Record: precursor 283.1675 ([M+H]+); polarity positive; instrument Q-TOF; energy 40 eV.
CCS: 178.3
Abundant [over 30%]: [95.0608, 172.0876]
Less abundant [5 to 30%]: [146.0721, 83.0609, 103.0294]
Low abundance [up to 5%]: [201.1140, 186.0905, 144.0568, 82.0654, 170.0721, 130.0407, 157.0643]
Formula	C15H18N6
Smiles	Cn1cncc1CN1CCN(c2ccc(C#N)cn2)CC1
